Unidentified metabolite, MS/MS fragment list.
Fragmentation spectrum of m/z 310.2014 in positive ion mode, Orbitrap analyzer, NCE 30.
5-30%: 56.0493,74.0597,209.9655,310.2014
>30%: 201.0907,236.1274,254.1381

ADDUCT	[M+H]+
FORMULA	C17H27NO4
GROUPS	alcohol, secondary amine, benzene ring
SMILES	CC(C)(C)NCC(O)COc1cccc2c1CC(O)C(O)C2
NAME	nadolol
